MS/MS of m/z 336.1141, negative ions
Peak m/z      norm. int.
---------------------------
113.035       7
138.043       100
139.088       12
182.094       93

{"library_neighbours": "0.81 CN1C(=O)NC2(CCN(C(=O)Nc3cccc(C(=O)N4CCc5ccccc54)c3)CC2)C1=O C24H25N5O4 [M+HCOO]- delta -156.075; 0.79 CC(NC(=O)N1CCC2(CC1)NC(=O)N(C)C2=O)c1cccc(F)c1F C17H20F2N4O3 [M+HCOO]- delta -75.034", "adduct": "[M-H]-", "neutral_mass": "337.1209", "formula": "C14H19N5O3S", "fragments": "182.094 C8H12N3O2-; 139.088 C7H11N2O-; 113.035 C4H5N2O2-", "smiles": "Cc1nc(NC(=O)N2CCC3(CC2)NC(=O)N(C)C3=O)sc1C", "instrument": "Bruker timsTOF Pro 2", "collision_energy": "60 eV", "ccs": "185.8"}
